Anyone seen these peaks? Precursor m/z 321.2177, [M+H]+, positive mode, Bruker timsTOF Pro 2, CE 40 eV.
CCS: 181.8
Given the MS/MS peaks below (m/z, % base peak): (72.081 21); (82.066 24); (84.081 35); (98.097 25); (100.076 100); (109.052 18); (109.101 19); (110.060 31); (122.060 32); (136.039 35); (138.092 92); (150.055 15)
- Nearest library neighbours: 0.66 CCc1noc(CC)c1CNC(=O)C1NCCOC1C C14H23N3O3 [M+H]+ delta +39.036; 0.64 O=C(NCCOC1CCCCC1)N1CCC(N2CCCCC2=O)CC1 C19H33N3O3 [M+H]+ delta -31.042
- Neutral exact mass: 320.2100
- Possible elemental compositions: C18H28N2O3 (+1.3 ppm), C13H29ClN6O (+4.0 ppm), C17H33ClO3 (-4.4 ppm); 16 CHNOPSFCl formulas within 10 ppm
- what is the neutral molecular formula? C18H28N2O3
- Exercise: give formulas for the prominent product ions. 138.092 C8H12NO+; 136.039 C7H6NO2+; 122.060 C7H8NO+; 100.076 C5H10NO+; 84.081 C5H10N+
- What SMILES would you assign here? CCOc1ccccc1NC(=O)CNC1CC(C)(C)OC1(C)C
